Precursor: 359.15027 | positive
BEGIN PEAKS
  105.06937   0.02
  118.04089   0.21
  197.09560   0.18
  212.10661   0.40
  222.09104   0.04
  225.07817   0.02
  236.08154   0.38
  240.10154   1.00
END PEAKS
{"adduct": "[M+H]+", "formula": "C21H18N4O2", "fragments": "240.10154 C15H14NO2+; 236.08154 C14H10N3O+; 212.10661 C14H14NO+", "smiles": "COc1ccccc1NC(=O)c1ccc(Cn2nnc3ccccc32)cc1", "name": "4-(1H-1,2,3-benzotriazol-1-ylmethyl)-N-(2-methoxyphenyl)benzamide", "instrument": "Orbitrap ID-X", "collision_energy": "NCE 30%"}
